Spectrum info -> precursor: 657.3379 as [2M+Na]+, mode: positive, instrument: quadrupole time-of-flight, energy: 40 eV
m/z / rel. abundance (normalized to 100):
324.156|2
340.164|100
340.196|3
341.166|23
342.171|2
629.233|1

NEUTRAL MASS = 317.1739
FORMULA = C17H23N3O3
FRAGMENTS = 340.164 C17H23N3NaO3+
